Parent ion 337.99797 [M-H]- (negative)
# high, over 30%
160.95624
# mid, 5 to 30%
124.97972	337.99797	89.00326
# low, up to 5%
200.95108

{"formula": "C15H11Cl2NO4", "precursor_ion": "C15H10Cl2NO4-", "smiles": "O=C(COc1ccc(Cl)cc1Cl)Nc1ccc2c(c1)OCO2", "name": "N-(1,3-benzodioxol-5-yl)-2-(2,4-dichlorophenoxy)acetamide", "instrument": "Orbitrap ID-X, MSn scans merged into one pseudo-MS2", "collision_energy": "merged NCE 15/20/30/40/60"}
